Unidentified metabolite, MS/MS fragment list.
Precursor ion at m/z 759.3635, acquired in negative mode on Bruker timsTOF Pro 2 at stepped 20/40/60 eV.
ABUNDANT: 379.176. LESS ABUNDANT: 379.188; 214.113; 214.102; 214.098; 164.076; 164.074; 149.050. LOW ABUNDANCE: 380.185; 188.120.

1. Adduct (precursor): [2M-H]-
2. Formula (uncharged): C21H24N4O3
3. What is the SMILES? c1ccc(NC(=O)CCc2c(C)nc3cc(C)nn3c2C)c(C)c1C(=O)OC
4. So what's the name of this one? methyl 2-methyl-3-(3-{2,5,7-trimethylpyrazolo[1,5-a]pyrimidin-6-yl}propanamido)benzoate
